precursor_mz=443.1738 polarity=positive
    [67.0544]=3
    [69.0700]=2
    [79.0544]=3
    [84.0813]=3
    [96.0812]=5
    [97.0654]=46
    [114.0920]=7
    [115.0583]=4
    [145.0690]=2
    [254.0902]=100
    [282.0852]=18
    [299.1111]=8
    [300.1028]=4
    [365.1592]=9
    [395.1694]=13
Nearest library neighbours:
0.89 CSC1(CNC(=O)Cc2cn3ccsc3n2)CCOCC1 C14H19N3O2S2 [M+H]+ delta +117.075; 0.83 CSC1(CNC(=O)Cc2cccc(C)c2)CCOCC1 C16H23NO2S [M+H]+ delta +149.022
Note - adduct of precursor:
[M+H]+
Neutral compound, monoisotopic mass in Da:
442.1650
Empirical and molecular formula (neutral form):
C20H25F3N4O2S
Label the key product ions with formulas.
395.1694 C19H22F3N4O2+, 365.1592 C18H20F3N4O+, 299.1111 C13H14F3N4O+, 282.0852 C13H11F3N3O+, 254.0902 C12H11F3N3+, 114.0920 C6H12NO+, 97.0654 C6H9O+, 96.0812 C6H10N+
What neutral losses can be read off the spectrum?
CH4S (methanethiol) to 395.1694
SMILES:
CSC1(CNC(=O)Cc2c(C)nn(-c3ccc(C(F)(F)F)cn3)c2C)CCOCC1
MS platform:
Bruker timsTOF Pro 2
Which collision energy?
40 eV
Collision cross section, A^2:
211.3
